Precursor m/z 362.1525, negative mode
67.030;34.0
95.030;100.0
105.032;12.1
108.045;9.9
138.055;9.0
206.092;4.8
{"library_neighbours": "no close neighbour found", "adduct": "[M-H]-", "formula": "C18H22FN3O4", "precursor_ion": "C18H21FN3O4-", "smiles": "COc1ccc(F)c(C(=O)NC2CC(Cn3cccn3)CC2O)c1OC", "instrument": "Bruker timsTOF Pro 2", "collision_energy": "40 eV", "ccs": "189.0"}
